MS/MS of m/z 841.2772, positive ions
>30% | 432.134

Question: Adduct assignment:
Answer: [2M+Na]+
Question: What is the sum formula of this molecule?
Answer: C22H20FN3O4
Question: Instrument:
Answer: Bruker timsTOF Pro 2
Question: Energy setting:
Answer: 40 eV
Question: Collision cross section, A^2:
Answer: 280.1
